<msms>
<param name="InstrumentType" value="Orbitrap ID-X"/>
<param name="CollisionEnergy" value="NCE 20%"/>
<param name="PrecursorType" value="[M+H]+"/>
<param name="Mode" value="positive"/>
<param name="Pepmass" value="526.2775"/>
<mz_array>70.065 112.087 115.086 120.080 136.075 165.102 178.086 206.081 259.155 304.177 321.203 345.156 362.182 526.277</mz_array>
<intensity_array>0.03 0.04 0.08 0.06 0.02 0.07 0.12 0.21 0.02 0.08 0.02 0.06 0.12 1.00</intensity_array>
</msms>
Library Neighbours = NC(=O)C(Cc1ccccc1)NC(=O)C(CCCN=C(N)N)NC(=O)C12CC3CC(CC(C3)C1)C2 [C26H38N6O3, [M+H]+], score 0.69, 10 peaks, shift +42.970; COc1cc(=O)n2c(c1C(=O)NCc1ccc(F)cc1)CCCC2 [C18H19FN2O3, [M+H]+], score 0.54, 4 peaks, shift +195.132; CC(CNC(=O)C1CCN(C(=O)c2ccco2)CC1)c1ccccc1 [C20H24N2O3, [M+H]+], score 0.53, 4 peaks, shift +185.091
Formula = C26H35N7O5
Precursor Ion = C26H36N7O5+
Fragments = 362.182 C17H24N5O4+, 304.177 C15H22N5O2+, 206.081 C11H12NO3+, 178.086 C10H12NO2+, 165.102 C9H13N2O+
Smiles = CC(=O)NC(Cc1ccc(O)cc1)C(=O)NC(CCCN=C(N)N)C(=O)NC(Cc1ccccc1)C(N)=O
Name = DTP3
